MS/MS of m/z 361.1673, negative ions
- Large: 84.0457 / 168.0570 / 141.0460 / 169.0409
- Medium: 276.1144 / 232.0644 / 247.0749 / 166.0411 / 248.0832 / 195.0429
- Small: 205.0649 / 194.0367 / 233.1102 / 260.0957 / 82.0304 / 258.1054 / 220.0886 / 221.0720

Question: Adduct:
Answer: [M-H]-
Question: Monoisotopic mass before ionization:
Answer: 362.1743
Question: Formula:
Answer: C21H22N4O2
Question: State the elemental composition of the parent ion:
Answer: C21H21N4O2-
Question: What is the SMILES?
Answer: N#Cc1cc(NC(=O)C2CCCCC2N2CCCC2=O)nc2ccccc12
Question: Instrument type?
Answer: Bruker timsTOF Pro 2
Question: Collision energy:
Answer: 60 eV
Question: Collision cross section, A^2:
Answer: 191.2
